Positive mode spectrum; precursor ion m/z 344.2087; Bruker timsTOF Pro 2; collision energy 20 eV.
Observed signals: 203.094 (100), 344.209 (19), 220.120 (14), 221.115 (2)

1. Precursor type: [M+H]+
2. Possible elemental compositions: C18H25N5O2 (+1.7 ppm), C10H30ClN9S (-5.6 ppm), C13H23F2N9 (-8.8 ppm); 29 CHNOPSFCl formulas within 10 ppm
3. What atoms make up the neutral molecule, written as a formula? C18H25N5O2
4. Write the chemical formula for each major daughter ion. 220.120 C10H14N5O+; 203.094 C10H11N4O+
5. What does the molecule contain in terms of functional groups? amide, pyrazole
6. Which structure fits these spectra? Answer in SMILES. CCn1cc(-c2nn(C)cc2C(=O)NC2CCOC3(CCC3)C2)cn1
